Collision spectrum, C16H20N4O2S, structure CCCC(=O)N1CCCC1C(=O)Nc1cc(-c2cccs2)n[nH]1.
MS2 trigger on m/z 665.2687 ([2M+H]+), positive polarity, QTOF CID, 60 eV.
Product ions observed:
Mass	INTENSITY
70.066	75
93.069	2
140.107	100
168.102	11
Ion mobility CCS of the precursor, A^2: 260.8
